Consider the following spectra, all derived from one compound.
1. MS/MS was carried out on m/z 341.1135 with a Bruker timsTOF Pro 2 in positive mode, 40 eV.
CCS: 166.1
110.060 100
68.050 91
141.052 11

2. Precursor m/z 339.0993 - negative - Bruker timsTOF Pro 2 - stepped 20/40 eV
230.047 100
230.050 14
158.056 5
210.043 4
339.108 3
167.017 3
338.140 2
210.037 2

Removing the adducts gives 340.1062 from 341.1135 as [M+H]+, 340.1066 from 339.0993 as [M-H]-.
FORMULA: C16H18F2N2O2S
FRAGMENTS: from the [M-H]- precursor, 230.047 C10H10F2NOS-, 167.017 C8H7O2S-
SMILES: Cc1noc(C)c1CSCC(=O)NC(C)c1ccc(F)c(F)c1
